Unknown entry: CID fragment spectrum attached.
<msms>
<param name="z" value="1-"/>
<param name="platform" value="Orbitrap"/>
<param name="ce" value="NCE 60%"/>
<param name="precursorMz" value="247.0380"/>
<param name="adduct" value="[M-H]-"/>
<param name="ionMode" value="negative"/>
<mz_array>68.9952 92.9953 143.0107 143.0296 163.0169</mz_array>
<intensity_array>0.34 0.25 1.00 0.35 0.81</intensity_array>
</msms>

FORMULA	C11H8F4O2
SMILES	O=C(O)C1(c2cc(F)cc(C(F)(F)F)c2)CC1
